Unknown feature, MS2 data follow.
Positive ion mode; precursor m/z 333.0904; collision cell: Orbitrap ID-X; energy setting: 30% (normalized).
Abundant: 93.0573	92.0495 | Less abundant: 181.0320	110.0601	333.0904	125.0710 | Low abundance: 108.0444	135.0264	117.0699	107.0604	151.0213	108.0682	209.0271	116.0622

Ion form [M+H]+; neutral M computed as 333.0904 - 1.0073 = 332.0831.
Mass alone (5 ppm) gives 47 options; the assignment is C16H16N2O4S, error +0.1 ppm, RDBE 10.
The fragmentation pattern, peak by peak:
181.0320 C9H9O2S+, loss of C7H8N2O2
125.0710 C6H9N2O+, loss of C10H8O3S
110.0601 C6H8NO+, loss of C10H9NO3S
93.0573 C6H7N+, loss of C10H10NO4S
92.0495 C6H6N+, loss of C10H11NO4S
Cleaved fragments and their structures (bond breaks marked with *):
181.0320 *C1CCS(=O)(=O)c2ccccc21
125.0710 *NOCc1cccnc1
110.0601 *OCc1cccnc1
93.0573 *Cc1cccnc1
The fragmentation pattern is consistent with O=C(NOCc1cccnc1)C1CCS(=O)(=O)c2ccccc21, formula C16H16N2O4S.
